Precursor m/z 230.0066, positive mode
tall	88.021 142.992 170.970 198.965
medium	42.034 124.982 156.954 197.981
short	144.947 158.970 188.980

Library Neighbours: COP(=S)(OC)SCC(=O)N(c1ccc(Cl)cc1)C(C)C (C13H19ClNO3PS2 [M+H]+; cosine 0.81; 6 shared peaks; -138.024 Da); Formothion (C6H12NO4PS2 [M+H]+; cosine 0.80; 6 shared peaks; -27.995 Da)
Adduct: [M+H]+
Candidate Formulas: C5H12NO3PS2 (-1.3 ppm), C5H8ClNO7 (+1.7 ppm), C4H6ClF2N5S (-3.2 ppm); 11 CHNOPSFCl formulas within 5 ppm
Formula: C5H12NO3PS2
Precursor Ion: C5H13NO3PS2+
Class: Dithiophosphate O-esters
Smiles: CNC(=O)CSP(=S)(OC)OC
Name: dimethoate
Instrument: Orbitrap ID-X
Collision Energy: 20% (normalized)
